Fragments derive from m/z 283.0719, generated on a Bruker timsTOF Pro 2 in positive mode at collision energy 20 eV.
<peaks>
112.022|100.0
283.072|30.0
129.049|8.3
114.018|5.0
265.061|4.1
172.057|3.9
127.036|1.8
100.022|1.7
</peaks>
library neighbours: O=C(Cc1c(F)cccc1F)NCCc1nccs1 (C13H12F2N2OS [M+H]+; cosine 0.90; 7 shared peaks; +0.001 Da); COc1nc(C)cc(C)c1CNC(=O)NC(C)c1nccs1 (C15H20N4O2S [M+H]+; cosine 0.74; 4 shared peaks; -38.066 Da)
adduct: [M+H]+
formula: C13H12F2N2OS
fragments: 265.061 C13H11F2N2S+, 129.049 C5H9N2S+, 112.022 C5H6NS+
groups: amide, benzene ring, thiazole, aryl fluoride
smiles: O=C(Cc1ccc(F)c(F)c1)NCCc1nccs1
